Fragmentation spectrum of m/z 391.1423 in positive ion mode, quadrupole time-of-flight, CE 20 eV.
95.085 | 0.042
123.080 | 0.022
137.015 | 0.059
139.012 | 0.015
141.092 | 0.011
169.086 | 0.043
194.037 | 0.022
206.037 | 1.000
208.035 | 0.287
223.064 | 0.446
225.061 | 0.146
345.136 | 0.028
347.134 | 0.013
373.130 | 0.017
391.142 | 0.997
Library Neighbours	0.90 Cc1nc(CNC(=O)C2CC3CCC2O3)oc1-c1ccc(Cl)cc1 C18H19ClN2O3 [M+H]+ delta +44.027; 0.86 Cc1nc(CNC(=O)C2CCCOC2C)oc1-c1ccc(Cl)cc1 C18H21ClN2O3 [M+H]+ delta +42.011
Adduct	[M+H]+
Formula	C20H23ClN2O4
Fragments	223.064 C11H12ClN2O+, 206.037 C11H9ClNO+, 169.086 C9H13O3+, 95.085 C7H11+
Groups	carboxylic acid; amide; benzene ring; aryl chloride
Smiles	Cc1nc(CNC(=O)CC2CCC(C(=O)O)CC2)oc1-c1ccc(Cl)cc1
